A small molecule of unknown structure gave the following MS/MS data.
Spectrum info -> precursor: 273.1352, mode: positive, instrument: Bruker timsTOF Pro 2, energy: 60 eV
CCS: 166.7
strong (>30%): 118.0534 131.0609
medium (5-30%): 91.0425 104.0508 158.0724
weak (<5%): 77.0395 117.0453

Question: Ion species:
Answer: [M+H]+
Question: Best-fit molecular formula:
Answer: C14H16N4O2
Question: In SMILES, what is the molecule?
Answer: o1nc(Cn2cnc3ccccc32)nc1C(C)(C)OC
